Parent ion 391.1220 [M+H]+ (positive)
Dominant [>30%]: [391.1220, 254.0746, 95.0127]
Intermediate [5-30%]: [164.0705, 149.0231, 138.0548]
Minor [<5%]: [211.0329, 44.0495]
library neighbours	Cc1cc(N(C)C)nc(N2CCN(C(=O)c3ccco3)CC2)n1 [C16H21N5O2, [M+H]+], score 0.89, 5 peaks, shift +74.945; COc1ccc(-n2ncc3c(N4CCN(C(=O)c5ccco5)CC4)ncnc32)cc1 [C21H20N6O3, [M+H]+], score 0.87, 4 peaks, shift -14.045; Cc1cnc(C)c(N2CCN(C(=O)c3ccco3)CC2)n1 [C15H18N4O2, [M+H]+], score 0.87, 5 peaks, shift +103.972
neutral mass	390.1150
formula	C21H18N4O2S
fragments	254.0746 C14H12N3S+, 164.0705 C9H10NO2+, 138.0548 C7H8NO2+, 95.0127 C5H3O2+, 44.0495 C2H6N+
smiles	O=C(c1ccco1)N1CCN(c2ncnc3scc(-c4ccccc4)c23)CC1
instrument	Orbitrap ID-X
collision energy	merged NCE 20/45/60
